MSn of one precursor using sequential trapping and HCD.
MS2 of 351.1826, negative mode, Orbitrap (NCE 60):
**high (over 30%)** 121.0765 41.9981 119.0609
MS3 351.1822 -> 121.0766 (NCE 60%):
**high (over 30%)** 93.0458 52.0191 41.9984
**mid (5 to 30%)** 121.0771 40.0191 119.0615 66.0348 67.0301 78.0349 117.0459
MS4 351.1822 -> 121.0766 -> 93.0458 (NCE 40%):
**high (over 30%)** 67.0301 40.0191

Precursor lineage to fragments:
C20H23N4O2- -(C13H14N2O2)-> C7H9N2- -(C2H4)-> C5H5N2-
{"adduct": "[M-H]-", "formula": "C20H24N4O2", "smiles": "O=C(NC1CCCN(C(=O)c2ccccc2)C1)c1n[nH]c2c1CCCC2"}
